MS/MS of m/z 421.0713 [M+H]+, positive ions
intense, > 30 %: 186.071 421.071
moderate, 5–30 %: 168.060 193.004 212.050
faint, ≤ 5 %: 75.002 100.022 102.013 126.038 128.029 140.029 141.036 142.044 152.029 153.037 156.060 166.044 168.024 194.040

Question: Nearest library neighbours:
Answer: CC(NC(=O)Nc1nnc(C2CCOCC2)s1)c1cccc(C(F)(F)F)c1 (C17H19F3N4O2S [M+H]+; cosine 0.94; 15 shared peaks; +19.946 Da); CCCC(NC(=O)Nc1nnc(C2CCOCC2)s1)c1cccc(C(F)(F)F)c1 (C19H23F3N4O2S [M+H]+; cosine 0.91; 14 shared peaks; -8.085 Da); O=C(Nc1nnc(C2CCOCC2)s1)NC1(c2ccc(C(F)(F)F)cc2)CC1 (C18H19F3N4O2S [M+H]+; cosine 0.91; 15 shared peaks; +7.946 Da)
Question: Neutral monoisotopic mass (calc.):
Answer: 420.0635
Question: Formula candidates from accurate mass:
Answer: C16H16ClF3N4O2S (+1.3 ppm), C19H9FN6O5 (+5.2 ppm), C19H12F4N4OS (-6.6 ppm), C11H14Cl2F4N8O (+8.7 ppm); 301 CHNOPSFCl formulas within 10 ppm
Question: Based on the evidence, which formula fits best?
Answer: C16H16ClF3N4O2S
Question: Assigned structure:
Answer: O=C(NCc1ccc(Cl)c(C(F)(F)F)c1)Nc1nnc(C2CCOCC2)s1
Question: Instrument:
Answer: Bruker timsTOF Pro 2
Question: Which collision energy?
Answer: stepped 20/40/60 eV
Question: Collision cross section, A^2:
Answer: 198.8
